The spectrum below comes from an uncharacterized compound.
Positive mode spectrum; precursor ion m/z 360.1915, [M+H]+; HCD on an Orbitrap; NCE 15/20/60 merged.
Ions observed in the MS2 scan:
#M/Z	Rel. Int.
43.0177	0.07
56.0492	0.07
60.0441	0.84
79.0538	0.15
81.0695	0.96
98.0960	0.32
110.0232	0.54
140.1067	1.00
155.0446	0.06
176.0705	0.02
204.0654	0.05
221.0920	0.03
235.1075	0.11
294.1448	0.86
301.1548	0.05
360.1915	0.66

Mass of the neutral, [M+H]+ basis: 360.1915 - 1.0073 = 359.1842 Da
With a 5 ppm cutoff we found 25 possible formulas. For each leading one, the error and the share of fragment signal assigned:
C17H27F2N3OS -0.2 ppm, 89%
C19H25N3O4 -0.8 ppm, 100%
C10H27FN7O4P -1.1 ppm, 85%
C14H26ClN7O2 +1.6 ppm, 100%
C12H25N9O2S -2.7 ppm, 99%
Tie-break: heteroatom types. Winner C19H25N3O4 (-0.8 ppm, RDBE 9); runner-up C14H26ClN7O2 needs more element kinds.
Which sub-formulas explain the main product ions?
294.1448 C14H20N3O4+, loss of C5H6
235.1075 C12H15N2O3+, loss of C7H11NO
140.1067 C8H14NO+, loss of C11H12N2O3
110.0232 C5H4NO2+, loss of C14H22N2O2
98.0960 C6H12N+, loss of C13H14N2O4
81.0695 C6H9+, loss of C13H17N3O4
79.0538 C6H7+, loss of C13H19N3O4
60.0441 C2H6NO+, loss of C17H20N2O3
43.0177 C2H3O+, loss of C17H23N3O3
Which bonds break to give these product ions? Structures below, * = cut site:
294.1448 *C1C(=O)N(CC(=O)NC2CCC(NC(C)=O)CC2)C(=O)C1*
140.1067 *C1CCC(NC(C)=O)CC1
81.0695 *C1CCC(*)CC1
79.0538 *C1CCC(*)CC1
Confirmed: CC(=O)NC1CCC(NC(=O)CN2C(=O)C3C4C=CC(C4)C3C2=O)CC1 (C19H25N3O4).
